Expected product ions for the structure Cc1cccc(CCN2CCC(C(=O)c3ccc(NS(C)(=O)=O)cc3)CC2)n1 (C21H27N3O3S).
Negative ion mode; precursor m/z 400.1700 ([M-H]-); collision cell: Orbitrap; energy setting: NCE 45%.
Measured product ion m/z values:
strong (>30%): 322.192 [C20H24N3O-] 400.169 [C21H26N3O3S-]
medium (5-30%): 321.184 [C20H23N3O-] 203.119 [C12H15N2O-] 281.096 [C13H17N2O3S-] 224.039 [C10H10NO3S-] 76.970 [CHO2S-] 169.020 [C7H7NO2S-] 293.096 [C14H17N2O3S-] 215.119 [C13H15N2O-]
weak (<5%): 197.015 [C8H7NO3S-] 238.054 [C11H12NO3S-]
